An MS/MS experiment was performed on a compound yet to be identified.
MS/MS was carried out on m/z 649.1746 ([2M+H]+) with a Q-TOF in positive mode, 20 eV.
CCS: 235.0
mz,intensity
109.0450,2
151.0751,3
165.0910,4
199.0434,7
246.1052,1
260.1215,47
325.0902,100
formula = C16H17FO4S
smiles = COc1cc(C)c(S(=O)(=O)Cc2cccc(F)c2)cc1OC
